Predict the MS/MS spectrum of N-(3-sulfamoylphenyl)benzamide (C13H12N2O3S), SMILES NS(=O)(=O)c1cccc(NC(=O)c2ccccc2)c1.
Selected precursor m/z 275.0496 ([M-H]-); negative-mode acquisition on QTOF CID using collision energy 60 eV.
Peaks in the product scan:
| m/z | rel. int. | ion |
|---|---|---|
| 61.9709 | 40 | NOS- |
| 63.9631 | 72 | O2S- |
| 77.9655 | 413 | NO2S- |
| 79.9812 | 354 | H2NO2S- |
| 90.0359 | 999 | C6H4N- |
| 133.0412 | 87 |  |
| 134.0246 | 24 |  |
| 134.0283 | 22 |  |
| 144.0450 | 22 |  |
| 153.9964 | 76 | C6H4NO2S- |
| 194.0619 | 27 | C13H8NO- |
| 195.0689 | 34 | C13H9NO- |
CCS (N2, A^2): 163.1
